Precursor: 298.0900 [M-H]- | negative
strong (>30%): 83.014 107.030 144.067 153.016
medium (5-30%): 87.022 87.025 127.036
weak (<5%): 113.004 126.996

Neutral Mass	299.0969
Formula	C14H15F2NO4
Fragments	153.016 C8H3F2O-; 144.067 C6H10NO3-; 83.014 C4H3O2-
Smiles	O=C(O)CC1COCCN1C(=O)Cc1ccc(F)c(F)c1
Instrument	Bruker timsTOF Pro 2
Collision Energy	60 eV
Ccs	169.2
